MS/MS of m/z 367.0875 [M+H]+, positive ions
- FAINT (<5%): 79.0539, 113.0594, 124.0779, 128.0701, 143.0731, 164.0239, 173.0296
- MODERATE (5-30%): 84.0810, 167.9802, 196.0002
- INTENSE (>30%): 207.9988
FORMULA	C17H19ClN2O3S
FRAGMENTS	207.9988 C10H7ClNS+; 173.0296 C10H7NS+; 84.0810 C5H10N+
NAME	2-[4-({[4-(3-chlorophenyl)-1,3-thiazol-2-yl]methyl}amino)oxan-4-yl]acetic acid
SMILES	O=C(O)CC1(NCc2nc(-c3cccc(Cl)c3)cs2)CCOCC1
INSTRUMENT	Bruker timsTOF Pro 2
COLLISION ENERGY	40 eV
CCS	255.0
